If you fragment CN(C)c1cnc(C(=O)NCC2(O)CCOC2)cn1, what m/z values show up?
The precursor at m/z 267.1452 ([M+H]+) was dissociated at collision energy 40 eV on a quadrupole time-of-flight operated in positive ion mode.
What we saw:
80.038=19 C4H4N2+;83.050=8 C5H7O+;95.061=100;122.072=20 C6H8N3+;150.067=32 C7H8N3O+
